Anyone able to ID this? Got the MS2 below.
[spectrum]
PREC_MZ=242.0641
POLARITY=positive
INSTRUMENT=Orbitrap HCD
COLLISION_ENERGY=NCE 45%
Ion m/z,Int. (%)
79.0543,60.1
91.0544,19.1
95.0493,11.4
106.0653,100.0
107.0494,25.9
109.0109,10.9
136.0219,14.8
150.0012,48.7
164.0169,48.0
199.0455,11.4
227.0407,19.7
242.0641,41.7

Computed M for [M+H]+: 242.0641 - 1.0073 = 241.0568
Only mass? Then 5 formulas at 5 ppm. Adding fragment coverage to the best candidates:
C6H13ClFN5S +1.7 ppm, 71%
C11H12FNO2S -1.9 ppm, 92%
C8H10F3NO4 +2.6 ppm, 54%
C14H11NOS +2.9 ppm, 100%
Fragment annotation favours C14H11NOS, with a +2.9 ppm error and RDBE of 10.
Fragment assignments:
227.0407 C13H9NOS+, loss of a methyl radical (CH3)
199.0455 C12H9NS+, loss of C2H3O
150.0012 C7H4NOS+, loss of C7H8
91.0544 C7H7+, loss of C7H5NOS
79.0543 C6H7+, loss of C8H5NOS
Substructure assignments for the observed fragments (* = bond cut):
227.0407 *c1ccc(-n2sc3ccccc3c2=O)cc1
150.0012 *n1sc2ccccc2c1=O
91.0544 *c1ccc(C)cc1
79.0543 *c1ccc(*)cc1
Hit: PBIT, C14H11NOS, Cc1ccc(-n2sc3ccccc3c2=O)cc1
Class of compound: Organoheterocyclic compounds / Benzothiazoles
